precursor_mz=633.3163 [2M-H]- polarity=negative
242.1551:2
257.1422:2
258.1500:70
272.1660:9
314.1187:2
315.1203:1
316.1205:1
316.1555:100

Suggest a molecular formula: C18H23NO4
Major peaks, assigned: 316.1555 C18H22NO4-, 272.1660 C17H22NO2-, 258.1500 C16H20NO2-
Top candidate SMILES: CC1=CCC(C)(C(=O)Nc2ccc(OCC(=O)O)cc2C)CC1
Instrument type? Bruker timsTOF Pro 2
Which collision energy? 40 eV
Collision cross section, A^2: 246.8
